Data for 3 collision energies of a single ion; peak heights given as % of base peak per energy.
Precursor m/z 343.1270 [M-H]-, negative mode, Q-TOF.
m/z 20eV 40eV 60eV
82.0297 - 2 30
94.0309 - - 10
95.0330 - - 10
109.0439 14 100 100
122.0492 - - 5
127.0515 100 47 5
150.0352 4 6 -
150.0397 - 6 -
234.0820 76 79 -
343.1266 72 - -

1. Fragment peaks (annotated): 234.0820 C12H11FN2O2-; 127.0515 C5H7N2O2-; 82.0297 C4H4NO-
2. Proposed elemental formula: C19H18F2N2O2
3. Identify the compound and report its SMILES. O=C1CCC(C(=O)NC(Cc2cccc(F)c2)c2cccc(F)c2)N1
